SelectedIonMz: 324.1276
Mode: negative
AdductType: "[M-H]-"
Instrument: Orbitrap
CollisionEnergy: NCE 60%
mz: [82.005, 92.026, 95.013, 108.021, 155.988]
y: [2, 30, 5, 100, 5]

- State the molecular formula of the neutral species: C16H23NO4S
- Deduced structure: O=S(=O)(CC(=O)N(C)C1CCC(C)CC1)c1ccc(O)cc1
- What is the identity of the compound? 2-(4-hydroxybenzenesulfonyl)-N-methyl-N-(4-methylcyclohexyl)acetamide
